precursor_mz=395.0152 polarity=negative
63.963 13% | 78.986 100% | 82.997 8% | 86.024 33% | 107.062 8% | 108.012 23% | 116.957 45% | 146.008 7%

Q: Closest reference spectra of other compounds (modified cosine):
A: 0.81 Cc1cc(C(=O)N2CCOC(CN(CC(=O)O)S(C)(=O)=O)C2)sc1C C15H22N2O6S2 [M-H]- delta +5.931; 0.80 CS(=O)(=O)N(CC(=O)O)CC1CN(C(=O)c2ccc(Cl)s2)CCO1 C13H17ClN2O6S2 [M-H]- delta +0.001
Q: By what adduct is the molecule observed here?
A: [M-H]-
Q: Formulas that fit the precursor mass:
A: C13H17ClN2O6S2 (+2.1 ppm), C15H8N8O2S2 (+3.3 ppm), C22H5F5O2 (+3.8 ppm), C11H5F5N6O5 (-4.2 ppm); 248 CHNOPSFCl formulas within 10 ppm
Q: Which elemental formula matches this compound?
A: C13H17ClN2O6S2
Q: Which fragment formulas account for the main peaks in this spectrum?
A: 116.957 C4H2ClS-, 108.012 C2H6NO2S-, 86.024 C3H4NO2-, 78.986 CH3O2S-, 63.963 O2S-
Q: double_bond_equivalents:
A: 6
Q: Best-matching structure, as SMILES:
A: CS(=O)(=O)N(CC(=O)O)CC1CN(C(=O)c2sccc2Cl)CCO1
Q: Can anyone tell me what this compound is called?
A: 2-(N-{[4-(3-chlorothiophene-2-carbonyl)morpholin-2-yl]methyl}methanesulfonamido)acetic acid
Q: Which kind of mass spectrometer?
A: Bruker timsTOF Pro 2
Q: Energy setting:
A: 60 eV
Q: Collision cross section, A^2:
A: 190.2
